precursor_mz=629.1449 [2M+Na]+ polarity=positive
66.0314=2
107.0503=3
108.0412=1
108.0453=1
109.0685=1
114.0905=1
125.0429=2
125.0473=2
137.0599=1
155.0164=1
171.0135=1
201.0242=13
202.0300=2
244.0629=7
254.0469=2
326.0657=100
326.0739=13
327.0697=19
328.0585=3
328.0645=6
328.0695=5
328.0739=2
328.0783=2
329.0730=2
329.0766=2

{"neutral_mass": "303.0777", "formula": "C12H17NO6S", "fragments": "244.0629 C10H14NO4S+, 107.0503 C7H7O+", "smiles": "COc1cccc(OC)c1S(=O)(=O)N(C)CCC(=O)O", "instrument": "Bruker timsTOF Pro 2", "collision_energy": "60 eV", "ccs": "230.8"}
